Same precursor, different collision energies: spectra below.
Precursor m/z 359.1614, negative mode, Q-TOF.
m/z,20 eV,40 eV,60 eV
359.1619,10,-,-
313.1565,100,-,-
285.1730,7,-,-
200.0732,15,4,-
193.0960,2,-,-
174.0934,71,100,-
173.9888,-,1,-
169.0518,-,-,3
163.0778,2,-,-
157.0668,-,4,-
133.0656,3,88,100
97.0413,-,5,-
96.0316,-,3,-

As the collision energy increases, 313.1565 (C18H21N2O3-) gives way to 133.0656 (C9H9O-) as the dominant ion.
{"adduct": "[M+HCOO]-", "formula": "C18H22N2O3", "smiles": "Cc1c(C(C)NC(=O)NC2C=CC(CO)C2)oc2ccccc12", "name": "3-[(1S,4R)-4-(hydroxymethyl)cyclopent-2-en-1-yl]-1-[(1R)-1-(3-methyl-1-benzofuran-2-yl)ethyl]urea"}
